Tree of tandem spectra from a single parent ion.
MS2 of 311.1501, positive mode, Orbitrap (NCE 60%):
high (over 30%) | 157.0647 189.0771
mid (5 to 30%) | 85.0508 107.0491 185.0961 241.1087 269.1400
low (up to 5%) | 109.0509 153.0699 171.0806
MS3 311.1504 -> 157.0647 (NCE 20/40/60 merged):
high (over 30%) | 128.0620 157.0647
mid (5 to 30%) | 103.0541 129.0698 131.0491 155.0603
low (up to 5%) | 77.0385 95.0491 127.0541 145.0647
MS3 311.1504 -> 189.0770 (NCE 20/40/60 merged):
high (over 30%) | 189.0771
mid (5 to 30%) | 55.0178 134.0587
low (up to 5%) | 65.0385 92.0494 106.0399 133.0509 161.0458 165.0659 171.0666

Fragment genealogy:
C17H19N4O2+ -(C6H10N4O)-> C11H9O+
C17H19N4O2+ -(C8H10O)-> C9H9N4O+
{"adduct": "[M+H]+", "formula": "C17H18N4O2", "smiles": "CCOc1ccc(C2C3=C(CCCC3=O)Nc3ncnn32)cc1"}
